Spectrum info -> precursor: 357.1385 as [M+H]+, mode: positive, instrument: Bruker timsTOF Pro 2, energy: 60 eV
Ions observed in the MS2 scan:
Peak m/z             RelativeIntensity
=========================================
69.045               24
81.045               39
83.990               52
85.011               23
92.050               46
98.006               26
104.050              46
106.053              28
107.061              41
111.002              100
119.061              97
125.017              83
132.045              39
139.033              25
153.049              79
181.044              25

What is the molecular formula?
C18H20N4O2S
Tentative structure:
O=C(CSc1nccn1C1CC1)Nc1cccc(C(=O)NC2CC2)c1
Name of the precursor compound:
N-cyclopropyl-3-{2-[(1-cyclopropyl-1H-imidazol-2-yl)sulfanyl]acetamido}benzamide
